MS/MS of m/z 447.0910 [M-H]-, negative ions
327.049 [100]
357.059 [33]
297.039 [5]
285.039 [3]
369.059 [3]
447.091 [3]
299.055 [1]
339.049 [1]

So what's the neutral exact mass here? 448.1006. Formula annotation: C21H20O11. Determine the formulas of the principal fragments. 369.059 C19H13O8-, 357.059 C18H13O8-, 327.049 C17H11O7-, 297.039 C16H9O6-, 285.039 C15H9O6-. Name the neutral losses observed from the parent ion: C6H10O5 (an anhydrohexose) to 285.039. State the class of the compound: Phenylpropanoids and polyketides > Flavonoids > Flavonoid glycosides. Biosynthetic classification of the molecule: Shikimates and Phenylpropanoids; Flavonoids; Flavones. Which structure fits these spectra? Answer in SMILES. O=c1cc(-c2ccc(O)c(O)c2)oc2c(C3OC(CO)C(O)C(O)C3O)c(O)cc(O)c12. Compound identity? Orientin. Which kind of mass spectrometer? Orbitrap ID-X. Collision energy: NCE 30.
